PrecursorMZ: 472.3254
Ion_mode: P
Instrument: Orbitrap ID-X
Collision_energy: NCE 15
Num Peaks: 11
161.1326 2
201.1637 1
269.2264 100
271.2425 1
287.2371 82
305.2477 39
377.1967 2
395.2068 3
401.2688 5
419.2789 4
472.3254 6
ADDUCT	[M+NH4]+
NEUTRAL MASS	454.2931
FORMULA	C25H42O7
RDBE	5
CLASS	Lipids and lipid-like molecules > Prenol lipids > Diterpenoids
SMILES	C=C1C(OC2OCC(O)C(O)C2O)CC2C(C)(C)C(O)CCC2(C)C1CCC(C)=CCO
